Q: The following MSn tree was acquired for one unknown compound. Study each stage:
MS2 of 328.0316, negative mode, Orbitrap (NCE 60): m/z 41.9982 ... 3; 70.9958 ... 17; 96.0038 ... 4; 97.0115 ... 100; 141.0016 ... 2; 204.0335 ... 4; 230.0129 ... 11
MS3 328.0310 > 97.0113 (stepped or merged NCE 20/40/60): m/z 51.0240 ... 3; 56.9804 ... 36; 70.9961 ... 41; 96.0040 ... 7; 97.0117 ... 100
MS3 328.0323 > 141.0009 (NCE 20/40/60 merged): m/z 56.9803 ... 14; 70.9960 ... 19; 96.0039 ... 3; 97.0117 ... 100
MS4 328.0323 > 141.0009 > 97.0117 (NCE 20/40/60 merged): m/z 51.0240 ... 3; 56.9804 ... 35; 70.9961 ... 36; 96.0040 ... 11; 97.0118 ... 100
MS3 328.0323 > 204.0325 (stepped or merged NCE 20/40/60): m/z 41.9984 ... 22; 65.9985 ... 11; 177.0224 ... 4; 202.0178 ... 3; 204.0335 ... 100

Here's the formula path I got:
C16H11ClN3OS- -(C11H6ClN3O)-> C5H5S-
C16H11ClN3OS- -(C6H4OS)-> C10H7ClN3-
Adduct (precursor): [M-H]-. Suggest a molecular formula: C16H12ClN3OS. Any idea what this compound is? N-[2-(4-chlorophenyl)pyrimidin-5-yl]-3-methylthiophene-2-carboxamide. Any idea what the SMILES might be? Cc1ccsc1C(=O)Nc1cnc(-c2ccc(Cl)cc2)nc1.
